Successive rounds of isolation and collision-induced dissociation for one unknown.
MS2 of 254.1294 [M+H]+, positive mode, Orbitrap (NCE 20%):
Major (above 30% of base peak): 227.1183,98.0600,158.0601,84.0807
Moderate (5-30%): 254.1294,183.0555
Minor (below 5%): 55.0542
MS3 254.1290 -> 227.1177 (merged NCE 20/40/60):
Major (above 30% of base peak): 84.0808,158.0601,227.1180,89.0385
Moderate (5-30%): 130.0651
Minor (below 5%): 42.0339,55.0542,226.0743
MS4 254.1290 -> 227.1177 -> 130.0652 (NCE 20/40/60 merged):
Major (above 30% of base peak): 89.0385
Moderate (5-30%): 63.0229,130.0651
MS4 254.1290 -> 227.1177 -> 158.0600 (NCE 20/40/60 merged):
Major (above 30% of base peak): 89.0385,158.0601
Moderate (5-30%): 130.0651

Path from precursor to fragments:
C15H16N3O+ -(CHN)-> C14H15N2O+ -(C5H7NO)-> C9H8N+
C15H16N3O+ -(CHN)-> C14H15N2O+ -(C4H7N)-> C10H8NO+
Formula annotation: C15H15N3O. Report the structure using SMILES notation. N#CCn1c(C(=O)N2CCCC2)cc2ccccc21.
